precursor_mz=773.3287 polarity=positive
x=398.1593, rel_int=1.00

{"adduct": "[2M+Na]+", "formula": "C21H21N5O2", "fragments": "398.1593 C21H21N5NaO2+", "instrument": "Bruker timsTOF Pro 2", "collision_energy": "60 eV", "ccs": "256.4"}
